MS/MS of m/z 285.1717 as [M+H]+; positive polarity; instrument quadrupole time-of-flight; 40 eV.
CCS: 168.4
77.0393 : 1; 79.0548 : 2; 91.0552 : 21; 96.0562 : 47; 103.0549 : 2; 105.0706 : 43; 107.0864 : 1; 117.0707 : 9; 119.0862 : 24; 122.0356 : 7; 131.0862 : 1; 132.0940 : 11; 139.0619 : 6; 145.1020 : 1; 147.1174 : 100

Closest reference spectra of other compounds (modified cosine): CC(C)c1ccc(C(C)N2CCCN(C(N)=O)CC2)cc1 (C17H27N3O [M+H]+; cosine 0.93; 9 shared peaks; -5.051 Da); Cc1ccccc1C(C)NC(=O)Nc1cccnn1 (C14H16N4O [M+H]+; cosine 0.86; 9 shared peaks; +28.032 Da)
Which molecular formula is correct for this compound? C16H20N4O
Substructures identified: urea; benzene ring
Propose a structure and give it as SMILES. CC(C)c1ccc(C(C)NC(=O)Nc2cccnn2)cc1
